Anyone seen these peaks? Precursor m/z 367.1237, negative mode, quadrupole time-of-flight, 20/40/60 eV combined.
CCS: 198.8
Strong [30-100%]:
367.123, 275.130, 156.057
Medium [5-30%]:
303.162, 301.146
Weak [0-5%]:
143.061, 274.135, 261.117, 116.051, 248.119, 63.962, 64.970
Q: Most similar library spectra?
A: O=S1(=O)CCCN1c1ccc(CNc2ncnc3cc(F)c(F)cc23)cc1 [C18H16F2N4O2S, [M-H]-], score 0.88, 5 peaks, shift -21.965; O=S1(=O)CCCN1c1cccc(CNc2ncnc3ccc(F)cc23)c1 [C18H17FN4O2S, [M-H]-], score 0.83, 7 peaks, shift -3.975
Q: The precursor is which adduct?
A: [M-H]-
Q: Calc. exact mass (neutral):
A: 368.1307
Q: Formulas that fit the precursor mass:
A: C19H20N4O2S (+0.8 ppm), C13H22F2N4O4S (-5.4 ppm), C17H30Cl2O2S (-9.2 ppm); 104 CHNOPSFCl formulas within 10 ppm
Q: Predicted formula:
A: C19H20N4O2S
Q: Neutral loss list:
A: O2S (sulfur dioxide) to 303.162
Q: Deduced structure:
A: N(Cc1ccc(N2CCCS2(=O)=O)cc1)c1ncnc2ccc(C)cc12
Q: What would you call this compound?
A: 2-(4-{[(6-methylquinazolin-4-yl)amino]methyl}phenyl)-1lambda6,2-thiazolidine-1,1-dione
